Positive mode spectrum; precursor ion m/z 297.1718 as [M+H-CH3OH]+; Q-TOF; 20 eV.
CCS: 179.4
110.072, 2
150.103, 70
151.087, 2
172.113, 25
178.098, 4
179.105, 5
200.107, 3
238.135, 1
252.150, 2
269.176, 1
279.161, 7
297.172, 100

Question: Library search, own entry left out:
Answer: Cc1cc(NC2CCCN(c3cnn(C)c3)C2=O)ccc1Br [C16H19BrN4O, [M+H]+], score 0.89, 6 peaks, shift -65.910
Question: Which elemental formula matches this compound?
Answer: C18H24N4O2
Question: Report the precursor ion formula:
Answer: C17H21N4O+
Question: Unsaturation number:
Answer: 9
Question: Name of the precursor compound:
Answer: 3-{[3-(1-methoxyethyl)phenyl]amino}-1-(1-methyl-1H-pyrazol-4-yl)piperidin-2-one
Question: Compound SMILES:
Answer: COC(C)c1cccc(NC2CCCN(c3cnn(C)c3)C2=O)c1
